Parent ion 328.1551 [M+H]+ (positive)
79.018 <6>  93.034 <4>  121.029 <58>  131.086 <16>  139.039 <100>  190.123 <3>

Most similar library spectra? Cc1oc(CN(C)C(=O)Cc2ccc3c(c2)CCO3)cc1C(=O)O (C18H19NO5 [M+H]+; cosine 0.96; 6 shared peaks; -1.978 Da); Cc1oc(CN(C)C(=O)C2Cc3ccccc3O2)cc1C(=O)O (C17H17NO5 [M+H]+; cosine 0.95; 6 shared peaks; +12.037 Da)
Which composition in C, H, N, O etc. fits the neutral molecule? C19H21NO4
Main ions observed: 190.123 C12H16NO+; 139.039 C7H7O3+; 131.086 C10H11+; 121.029 C7H5O2+; 93.034 C6H5O+; 79.018 C5H3O+
Functional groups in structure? carboxylic acid, amide, benzene ring, furan
Suggested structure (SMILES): Cc1oc(CN(C)C(=O)Cc2ccc3c(c2)CCC3)cc1C(=O)O
Known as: 5-{[2-(2,3-dihydro-1H-inden-5-yl)-N-methylacetamido]methyl}-2-methylfuran-3-carboxylic acid
Which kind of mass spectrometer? Bruker timsTOF Pro 2
Collision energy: 40 eV
Collision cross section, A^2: 185.2
